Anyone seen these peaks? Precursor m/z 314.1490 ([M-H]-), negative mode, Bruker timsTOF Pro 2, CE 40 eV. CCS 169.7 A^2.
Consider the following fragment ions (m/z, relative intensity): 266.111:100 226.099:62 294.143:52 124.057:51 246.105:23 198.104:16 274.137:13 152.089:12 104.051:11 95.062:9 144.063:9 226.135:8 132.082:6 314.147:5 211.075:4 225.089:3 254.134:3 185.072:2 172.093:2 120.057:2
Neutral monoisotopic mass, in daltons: 315.1558. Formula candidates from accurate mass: C10H26FN5OS2 (0.0 ppm), C17H24ClF2N (-0.8 ppm), C15H20F3N3O (+1.4 ppm), C9H22FN5O6 (+2.7 ppm), C12H24F3N3OS (-9.3 ppm); 31 CHNOPSFCl formulas within 10 ppm. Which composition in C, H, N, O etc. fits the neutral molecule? C15H20F3N3O. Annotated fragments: 294.143 C15H18F2N3O-, 274.137 C15H17FN3O-, 266.111 C13H14F2N3O-, 246.105 C13H13FN3O-, 198.104 C12H12N3-. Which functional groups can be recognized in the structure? amide; piperidine; imidazole; trifluoromethyl. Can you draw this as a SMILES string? Cc1nc(C(=O)N2CCC(C(F)(F)F)C3(CCC3)C2)c(C)[nH]1.
